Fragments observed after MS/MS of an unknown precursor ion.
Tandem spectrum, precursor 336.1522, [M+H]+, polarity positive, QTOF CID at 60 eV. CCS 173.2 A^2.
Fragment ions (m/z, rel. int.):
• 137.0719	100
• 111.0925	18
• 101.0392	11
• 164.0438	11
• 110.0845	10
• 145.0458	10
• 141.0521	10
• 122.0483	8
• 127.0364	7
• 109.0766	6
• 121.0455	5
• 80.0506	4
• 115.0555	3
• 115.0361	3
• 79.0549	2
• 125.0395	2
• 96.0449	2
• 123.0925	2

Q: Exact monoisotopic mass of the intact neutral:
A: 335.1445
Q: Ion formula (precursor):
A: C17H20F2N3O2+
Q: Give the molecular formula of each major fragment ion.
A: 141.0521 C8H7F2+, 127.0364 C7H5F2+, 111.0925 C6H11N2+, 110.0845 C6H10N2+
Q: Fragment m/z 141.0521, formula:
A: C8H7F2+
Q: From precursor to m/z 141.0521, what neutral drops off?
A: C9H13N3O2
Q: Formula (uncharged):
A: C17H19F2N3O2
Q: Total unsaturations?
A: 9
Q: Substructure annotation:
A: amide, alcohol, benzene ring, pyrrolidine, pyrazole, aryl fluoride
Q: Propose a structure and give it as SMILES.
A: Cc1nn(C)c(C)c1C(=O)N1CC(O)CC1c1ccc(F)c(F)c1
Q: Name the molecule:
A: 5-(3,4-difluorophenyl)-1-(1,3,5-trimethyl-1H-pyrazole-4-carbonyl)pyrrolidin-3-ol
